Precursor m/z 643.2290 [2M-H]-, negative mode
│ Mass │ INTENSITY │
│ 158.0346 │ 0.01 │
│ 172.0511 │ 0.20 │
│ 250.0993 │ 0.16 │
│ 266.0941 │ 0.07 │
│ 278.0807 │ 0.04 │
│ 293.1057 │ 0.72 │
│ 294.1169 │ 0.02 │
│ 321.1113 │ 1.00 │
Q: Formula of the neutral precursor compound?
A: C16H14N6O2
Q: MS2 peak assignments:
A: 321.1113 C16H13N6O2-
Q: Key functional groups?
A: amide, benzene ring
Q: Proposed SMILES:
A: Cc1ccc(NC(=O)c2cccc(C(N)=O)c2)cc1-n1cnnn1
Q: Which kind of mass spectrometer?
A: Bruker timsTOF Pro 2
Q: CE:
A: 40 eV
Q: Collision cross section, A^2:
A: 241.5
